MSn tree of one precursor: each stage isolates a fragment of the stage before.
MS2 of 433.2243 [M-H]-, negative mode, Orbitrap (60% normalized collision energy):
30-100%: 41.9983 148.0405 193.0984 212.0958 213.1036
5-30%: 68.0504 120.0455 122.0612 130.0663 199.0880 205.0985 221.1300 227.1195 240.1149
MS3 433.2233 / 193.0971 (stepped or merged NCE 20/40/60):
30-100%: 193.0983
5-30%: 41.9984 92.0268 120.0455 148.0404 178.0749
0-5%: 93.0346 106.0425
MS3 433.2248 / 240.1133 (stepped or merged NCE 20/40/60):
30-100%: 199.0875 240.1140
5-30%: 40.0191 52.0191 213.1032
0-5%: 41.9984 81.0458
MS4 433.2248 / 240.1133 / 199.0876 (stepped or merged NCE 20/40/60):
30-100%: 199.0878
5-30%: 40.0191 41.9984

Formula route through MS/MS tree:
C25H29N4O3-, minus C15H16N2O gives C10H13N2O2-
C25H29N4O3-, minus C11H15NO2 gives C14H14N3O-, minus C2H3N gives C12H11N2O-
Which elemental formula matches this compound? C25H30N4O3
Assign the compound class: Carboxylic acids and derivatives
Enter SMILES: COc1cccc(CNC(=O)CN2CCC3(CC2)N=C(c2ccc(C)c(C)c2)C(=O)N3)c1
